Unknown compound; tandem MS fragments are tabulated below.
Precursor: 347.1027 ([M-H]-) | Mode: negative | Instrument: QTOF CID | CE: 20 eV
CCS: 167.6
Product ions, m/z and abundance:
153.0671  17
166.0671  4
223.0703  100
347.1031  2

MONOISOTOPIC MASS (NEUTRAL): 348.1097. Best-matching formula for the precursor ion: C15H15F4N2O3-. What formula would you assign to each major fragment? 223.0703 C8H10F3N2O2-, 166.0671 C9H9FNO-, 153.0671 C7H9N2O2-. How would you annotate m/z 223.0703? C8H10F3N2O2-. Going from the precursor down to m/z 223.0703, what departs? C7H5FO. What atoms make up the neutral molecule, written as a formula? C15H16F4N2O3. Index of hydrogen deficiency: 7. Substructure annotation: amide, benzene ring, trifluoromethyl, aryl fluoride. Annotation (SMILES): CC(C)(NC(=O)C(F)(F)F)C(=O)N1CCOc2cccc(F)c2C1. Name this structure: 2,2,2-trifluoro-N-[1-(6-fluoro-2,3,4,5-tetrahydro-1,4-benzoxazepin-4-yl)-2-methyl-1-oxopropan-2-yl]acetamide.
